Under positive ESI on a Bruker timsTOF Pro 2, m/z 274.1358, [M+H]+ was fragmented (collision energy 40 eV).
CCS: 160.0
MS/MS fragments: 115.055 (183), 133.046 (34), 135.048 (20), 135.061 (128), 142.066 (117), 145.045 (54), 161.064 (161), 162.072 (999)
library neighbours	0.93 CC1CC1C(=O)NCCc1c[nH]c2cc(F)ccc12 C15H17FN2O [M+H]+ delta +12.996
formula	C15H16FN3O
smiles	CC(C)(C#N)C(=O)NCCc1c[nH]c2cc(F)ccc12
